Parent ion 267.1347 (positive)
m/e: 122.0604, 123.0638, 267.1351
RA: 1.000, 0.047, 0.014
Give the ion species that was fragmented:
[M+H]+
Uncharged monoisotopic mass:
266.1267
Identify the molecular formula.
C13H18N2O4
Ion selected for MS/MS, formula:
C13H19N2O4+
Molecular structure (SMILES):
Cc1ccc(C(=O)N2CCOCC2CC(=O)O)n1C
Instrument:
Bruker timsTOF Pro 2
Energy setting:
20 eV
